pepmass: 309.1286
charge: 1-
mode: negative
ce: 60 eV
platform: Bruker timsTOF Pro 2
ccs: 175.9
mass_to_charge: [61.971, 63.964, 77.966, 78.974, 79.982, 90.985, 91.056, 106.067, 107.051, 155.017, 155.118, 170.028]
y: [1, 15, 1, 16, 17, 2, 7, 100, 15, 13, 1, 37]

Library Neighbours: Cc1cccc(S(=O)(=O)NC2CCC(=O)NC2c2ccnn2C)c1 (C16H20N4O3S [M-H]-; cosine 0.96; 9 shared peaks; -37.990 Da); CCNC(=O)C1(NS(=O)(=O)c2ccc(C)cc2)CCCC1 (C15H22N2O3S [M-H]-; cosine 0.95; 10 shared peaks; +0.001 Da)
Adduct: [M-H]-
Formula: C15H22N2O3S
Fragments: 170.028 C7H8NO2S-; 106.067 C7H8N-; 79.982 H2NO2S-
Groups: amide, sulfonamide, benzene ring
Smiles: Cc1cccc(S(=O)(=O)NC(C)C(=O)NC2CCCC2)c1
